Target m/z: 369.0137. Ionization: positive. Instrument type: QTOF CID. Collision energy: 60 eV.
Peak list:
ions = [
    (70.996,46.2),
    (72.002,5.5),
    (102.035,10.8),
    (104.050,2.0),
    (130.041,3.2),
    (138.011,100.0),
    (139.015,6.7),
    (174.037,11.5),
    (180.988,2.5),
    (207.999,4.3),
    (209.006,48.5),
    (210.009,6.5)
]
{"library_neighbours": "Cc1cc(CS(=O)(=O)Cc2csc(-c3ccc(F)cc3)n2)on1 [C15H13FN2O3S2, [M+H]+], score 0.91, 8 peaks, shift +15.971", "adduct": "[M+H]+", "candidate_formulas": "C12H14ClO9P (+0.1 ppm), C17H8ClF3O4 (+0.3 ppm), C15H13ClN2O3S2 (+2.2 ppm), C7H9ClF4N6O3S (-4.7 ppm), C12H14ClF5OS2 (-8.3 ppm); 188 CHNOPSFCl formulas within 10 ppm", "formula": "C15H13ClN2O3S2", "smiles": "Cc1cc(CS(=O)(=O)Cc2csc(-c3ccccc3Cl)n2)on1", "name": "5-({[2-(2-chlorophenyl)-1,3-thiazol-4-yl]methanesulfonyl}methyl)-3-methyl-1,2-oxazole"}
